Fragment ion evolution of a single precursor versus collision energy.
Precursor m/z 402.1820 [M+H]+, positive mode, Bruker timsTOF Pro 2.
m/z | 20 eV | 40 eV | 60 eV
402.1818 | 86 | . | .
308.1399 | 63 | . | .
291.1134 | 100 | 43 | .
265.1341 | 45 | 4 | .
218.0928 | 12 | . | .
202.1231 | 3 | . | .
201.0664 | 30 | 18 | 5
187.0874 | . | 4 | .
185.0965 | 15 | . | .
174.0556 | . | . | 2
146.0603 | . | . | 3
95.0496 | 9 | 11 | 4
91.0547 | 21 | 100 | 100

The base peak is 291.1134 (C18H15N2O2+) when the collision energy is low and 91.0547 (C7H7+) when it is high.
Fragment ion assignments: 308.1399 C18H18N3O2+, 291.1134 C18H15N2O2+, 265.1341 C17H17N2O+, 218.0928 C11H12N3O2+, 201.0664 C11H9N2O2+, 95.0496 C6H7O+, 91.0547 C7H7+. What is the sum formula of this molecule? C24H23N3O3. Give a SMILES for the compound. COc1ccc(-c2nn(Cc3ccccc3)cc2C(=O)NCCc2ccco2)cc1.
